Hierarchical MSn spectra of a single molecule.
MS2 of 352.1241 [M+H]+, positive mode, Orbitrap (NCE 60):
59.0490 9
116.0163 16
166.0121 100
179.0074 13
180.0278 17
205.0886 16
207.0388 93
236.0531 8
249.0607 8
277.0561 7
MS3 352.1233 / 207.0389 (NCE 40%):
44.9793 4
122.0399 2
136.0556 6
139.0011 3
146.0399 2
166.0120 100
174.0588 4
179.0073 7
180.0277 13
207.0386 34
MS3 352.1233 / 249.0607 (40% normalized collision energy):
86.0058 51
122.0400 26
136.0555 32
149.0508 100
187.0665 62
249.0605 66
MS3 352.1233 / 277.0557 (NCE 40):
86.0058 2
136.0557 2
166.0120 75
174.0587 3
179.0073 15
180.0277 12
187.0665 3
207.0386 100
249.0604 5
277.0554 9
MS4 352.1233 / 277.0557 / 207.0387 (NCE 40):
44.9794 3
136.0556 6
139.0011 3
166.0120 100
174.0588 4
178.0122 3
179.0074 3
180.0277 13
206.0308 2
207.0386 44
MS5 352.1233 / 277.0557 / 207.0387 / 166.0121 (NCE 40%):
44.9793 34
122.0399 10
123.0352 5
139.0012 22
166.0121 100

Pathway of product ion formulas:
C15H19FN5O2S+, minus C4H9NO2 gives C11H10FN4S+
C15H19FN5O2S+, minus C3H9NO gives C12H10FN4OS+
Empirical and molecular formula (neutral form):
C15H18FN5O2S
Structure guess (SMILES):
COCCNC(=O)CSc1nnc2n1CCN2c1ccc(F)cc1
